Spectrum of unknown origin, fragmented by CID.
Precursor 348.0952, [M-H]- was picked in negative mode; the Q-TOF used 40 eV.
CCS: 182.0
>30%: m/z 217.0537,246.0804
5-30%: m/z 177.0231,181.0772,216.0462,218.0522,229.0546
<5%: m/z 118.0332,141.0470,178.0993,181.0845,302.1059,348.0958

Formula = C17H20ClN3OS
Smiles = CC(SC)C(=O)N1CCCC1c1nc(-c2ccccc2Cl)c[nH]1
